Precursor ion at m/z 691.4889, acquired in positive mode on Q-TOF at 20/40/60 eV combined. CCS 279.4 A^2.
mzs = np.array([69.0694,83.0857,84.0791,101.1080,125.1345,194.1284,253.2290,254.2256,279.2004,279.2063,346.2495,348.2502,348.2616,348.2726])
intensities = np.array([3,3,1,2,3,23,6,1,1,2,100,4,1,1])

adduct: [2M+H]+
formula: C20H31N3O2
precursor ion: C40H63N6O4+
rdbe: 7
smiles: C1CN(C(=O)C2CCC(C(C)C)CC2)CCC1NC(=O)c1ccc[nH]1
